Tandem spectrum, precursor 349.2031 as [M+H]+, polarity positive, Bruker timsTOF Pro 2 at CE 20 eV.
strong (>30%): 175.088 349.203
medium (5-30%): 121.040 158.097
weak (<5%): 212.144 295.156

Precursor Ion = C21H25N4O+
Formula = C21H24N4O
Rdbe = 12
Groups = amide, aniline nitrogen, benzene ring, pyridine, indole
Smiles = Cc1cccc2c(CCNC(=O)c3ccc(NCC4CC4)nc3)c[nH]c12
Name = 6-[(cyclopropylmethyl)amino]-N-[2-(7-methyl-1H-indol-3-yl)ethyl]pyridine-3-carboxamide
